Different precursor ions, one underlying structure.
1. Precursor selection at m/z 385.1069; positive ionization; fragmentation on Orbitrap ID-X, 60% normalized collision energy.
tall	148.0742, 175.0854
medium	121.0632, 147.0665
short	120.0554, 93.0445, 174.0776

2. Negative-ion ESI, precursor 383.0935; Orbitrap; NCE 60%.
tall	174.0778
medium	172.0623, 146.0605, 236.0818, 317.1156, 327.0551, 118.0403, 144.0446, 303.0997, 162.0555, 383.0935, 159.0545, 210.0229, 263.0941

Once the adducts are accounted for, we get 384.0996 from 385.1069 as [M+H]+, 384.1008 from 383.0935 as [M-H]-.
Q: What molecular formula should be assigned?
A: C17H16N6O3S
Q: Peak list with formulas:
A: from the [M+H]+ precursor, 175.0854 C8H9N5+, 147.0665 C7H7N4+
Q: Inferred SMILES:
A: Cn1cnnc1-c1cncc(NS(=O)(=O)c2ccc3c(c2)CCC(=O)N3)c1
